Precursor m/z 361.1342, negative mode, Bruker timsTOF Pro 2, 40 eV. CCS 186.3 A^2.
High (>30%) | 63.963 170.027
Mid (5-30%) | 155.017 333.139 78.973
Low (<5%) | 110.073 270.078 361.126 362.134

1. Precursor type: [M-H]-
2. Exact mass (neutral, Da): 362.1413
3. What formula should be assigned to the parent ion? C17H21N4O3S-
4. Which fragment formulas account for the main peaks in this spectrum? 333.139 C16H21N4O2S-; 170.027 C7H8NO2S-; 155.017 C7H7O2S-; 78.973 HNO2S-; 63.963 O2S-
5. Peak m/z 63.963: O2S-
6. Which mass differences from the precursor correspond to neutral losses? CO (carbon monoxide) to 333.139
7. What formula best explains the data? C17H22N4O3S
8. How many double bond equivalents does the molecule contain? 9
9. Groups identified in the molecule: lactam; sulfonamide; benzene ring; pyrazole
10. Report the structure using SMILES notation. Cc1cc(N2CCCC(NS(=O)(=O)Cc3ccccc3)C2=O)n(C)n1
